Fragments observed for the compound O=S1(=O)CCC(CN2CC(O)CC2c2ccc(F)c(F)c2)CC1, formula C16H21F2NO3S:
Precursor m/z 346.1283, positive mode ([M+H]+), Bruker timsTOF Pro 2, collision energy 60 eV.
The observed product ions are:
over 30%: 81.070 [C6H9+]
5 to 30%: 77.039 [C6H5+] / 79.053 / 79.056 / 115.056 / 147.050 [C6H11O2S+] / 164.046 / 181.072
CCS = 172.7
